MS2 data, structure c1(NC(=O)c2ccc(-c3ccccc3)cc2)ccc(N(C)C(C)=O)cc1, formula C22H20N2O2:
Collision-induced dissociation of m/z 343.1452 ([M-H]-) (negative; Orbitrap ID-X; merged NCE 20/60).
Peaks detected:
```text
• m/z 343.1450 (I=100) C22H19N2O2-
• m/z 313.0983 (I=29) C20H13N2O2-
• m/z 147.0558 (I=14) C8H7N2O-
• m/z 159.0194 (I=5)
• m/z 41.9980 (I=4) CNO-
• m/z 299.1189 (I=3) C20H15N2O-
```
